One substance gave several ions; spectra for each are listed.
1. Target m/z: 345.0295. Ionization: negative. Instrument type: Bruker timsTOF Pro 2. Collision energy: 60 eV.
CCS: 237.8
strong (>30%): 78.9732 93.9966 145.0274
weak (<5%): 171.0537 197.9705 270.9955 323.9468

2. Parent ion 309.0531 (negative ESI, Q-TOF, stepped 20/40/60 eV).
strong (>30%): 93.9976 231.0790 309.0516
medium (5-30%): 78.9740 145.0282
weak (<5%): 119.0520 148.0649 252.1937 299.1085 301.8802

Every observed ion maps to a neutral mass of 310.0601 from 345.0295 as [M+Cl]-, 310.0604 from 309.0531 as [M-H]-.
Write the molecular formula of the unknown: C11H13F3N2O3S
MS2 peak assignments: from the [M+Cl]- precursor, 145.0274 C7H4F3-, 93.9966 CH4NO2S-, 78.9732 HNO2S-
Output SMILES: CS(=O)(=O)NCCNC(=O)c1ccc(C(F)(F)F)cc1
